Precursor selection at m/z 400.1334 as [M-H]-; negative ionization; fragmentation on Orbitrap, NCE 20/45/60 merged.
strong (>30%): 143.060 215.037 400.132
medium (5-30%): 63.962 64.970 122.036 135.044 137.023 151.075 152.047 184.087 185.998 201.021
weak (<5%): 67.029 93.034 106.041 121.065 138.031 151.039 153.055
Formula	C20H23N3O4S
Smiles	COc1cc(S(=O)(=O)NC(C)c2ccc(-n3ccnc3)cc2)c(OC)cc1C
